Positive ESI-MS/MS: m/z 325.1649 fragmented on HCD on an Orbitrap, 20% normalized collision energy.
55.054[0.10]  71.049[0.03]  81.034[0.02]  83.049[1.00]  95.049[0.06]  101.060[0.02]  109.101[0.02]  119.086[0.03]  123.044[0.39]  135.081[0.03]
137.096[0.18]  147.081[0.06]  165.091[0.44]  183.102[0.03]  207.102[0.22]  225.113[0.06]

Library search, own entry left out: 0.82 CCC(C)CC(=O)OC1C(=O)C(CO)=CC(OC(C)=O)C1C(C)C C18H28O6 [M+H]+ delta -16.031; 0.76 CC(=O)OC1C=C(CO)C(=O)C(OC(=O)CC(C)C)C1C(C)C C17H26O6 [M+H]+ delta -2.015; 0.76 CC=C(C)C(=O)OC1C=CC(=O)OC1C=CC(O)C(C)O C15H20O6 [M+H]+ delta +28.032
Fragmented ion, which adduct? [M+H]+
What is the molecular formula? C17H24O6
Exercise: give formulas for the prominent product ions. 207.102 C12H15O3+, 165.091 C10H13O2+, 137.096 C9H13O+, 123.044 C7H7O2+, 83.049 C5H7O+
Sum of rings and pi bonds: 6
Biosynthetic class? Terpenoids; Sesquiterpenoids; Germacrane sesquiterpenoids
What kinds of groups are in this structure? ester; ketone; alcohol
Inferred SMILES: CC=C(C)C(=O)OC1C=C(CO)C(=O)C(OC(C)=O)C1C(C)C
Taxonomic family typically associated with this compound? Asteraceae
